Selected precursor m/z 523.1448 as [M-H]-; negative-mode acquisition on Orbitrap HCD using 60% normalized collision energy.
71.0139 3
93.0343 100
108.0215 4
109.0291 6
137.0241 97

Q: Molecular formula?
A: C24H28O13
Q: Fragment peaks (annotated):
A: 137.0241 C7H5O3-; 109.0291 C6H5O2-; 108.0215 C6H4O2-; 93.0343 C6H5O-; 71.0139 C3H3O2-
Q: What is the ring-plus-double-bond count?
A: 11
Q: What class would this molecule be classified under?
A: Carbohydrates and carbohydrate conjugates
Q: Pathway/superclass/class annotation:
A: Terpenoids > Meroterpenoids > Meromonoterpenoids
Q: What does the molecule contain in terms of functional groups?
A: ester; phenol; alcohol; glycoside; benzene ring
Q: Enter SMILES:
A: O=C(OCC1(O)COC(OC2C(Oc3ccc(O)cc3)OC(CO)C(O)C2O)C1O)c1ccc(O)cc1
Q: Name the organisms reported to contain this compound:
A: Myrsine seguinii
